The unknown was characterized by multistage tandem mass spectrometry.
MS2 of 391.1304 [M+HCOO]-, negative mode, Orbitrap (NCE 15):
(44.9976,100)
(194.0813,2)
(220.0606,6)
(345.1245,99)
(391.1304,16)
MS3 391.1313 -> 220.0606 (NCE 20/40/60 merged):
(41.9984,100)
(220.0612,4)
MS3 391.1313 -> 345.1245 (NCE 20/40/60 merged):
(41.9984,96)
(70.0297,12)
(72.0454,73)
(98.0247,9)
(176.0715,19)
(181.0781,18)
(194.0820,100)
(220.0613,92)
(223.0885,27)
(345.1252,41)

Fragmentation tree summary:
C19H20FN2O6- -(C8H10FNO2)-> C11H10NO4-
C19H20FN2O6- -(CH2O2)-> C18H18FN2O4-
Top-ranked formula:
C18H19FN2O4
Molecular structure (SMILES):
CC(O)(CNC(=O)NCc1ccc(F)cc1)c1ccc2c(c1)OCO2
